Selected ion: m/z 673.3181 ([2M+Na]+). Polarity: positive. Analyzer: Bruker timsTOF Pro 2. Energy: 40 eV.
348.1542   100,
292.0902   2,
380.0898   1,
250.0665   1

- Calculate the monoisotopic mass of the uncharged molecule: 325.1638
- Which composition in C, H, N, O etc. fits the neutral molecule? C15H23N3O5
- Output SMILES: CC(C)(C)c1noc(CCC(=O)N2CCOC(CC(=O)O)C2)n1
